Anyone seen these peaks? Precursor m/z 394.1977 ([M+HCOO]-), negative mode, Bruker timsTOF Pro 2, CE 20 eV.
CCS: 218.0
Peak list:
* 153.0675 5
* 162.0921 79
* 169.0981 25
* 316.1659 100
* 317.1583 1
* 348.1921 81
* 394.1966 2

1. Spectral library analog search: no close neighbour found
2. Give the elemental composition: C18H27N3O4
3. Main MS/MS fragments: 348.1921 C18H26N3O4-; 316.1659 C17H22N3O3-; 169.0981 C8H13N2O2-; 162.0921 C10H12NO-; 153.0675 C7H9N2O2-
4. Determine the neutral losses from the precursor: CH2O2 (formic acid from the adduct) to 348.1921
5. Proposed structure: CCOc1ccc(C(COC)NC(=O)NC2CCC(=O)N(C)C2)cc1
